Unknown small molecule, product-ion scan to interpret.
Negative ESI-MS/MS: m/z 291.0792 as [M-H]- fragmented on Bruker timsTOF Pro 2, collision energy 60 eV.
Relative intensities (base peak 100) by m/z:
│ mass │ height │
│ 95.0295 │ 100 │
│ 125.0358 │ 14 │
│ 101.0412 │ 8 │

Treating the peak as [M-H]- leaves a neutral of 291.0792 + 1.0073 = 292.0865 Da.
formula_candidates=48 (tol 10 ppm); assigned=C14H13FN2O4; error=+1.9 ppm; rdbe=9
So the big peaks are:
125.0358 C5H5N2O2-, loss of C9H7FO2
95.0295 C6H4F-, loss of C8H8N2O4
Substructures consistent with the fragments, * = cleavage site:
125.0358 *NC(=O)c1cc(C)no1
95.0295 *c1ccc(F)cc1
So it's Cc1cc(C(=O)NC(CC(=O)O)c2ccc(F)cc2)on1, which fits C14H13FN2O4.
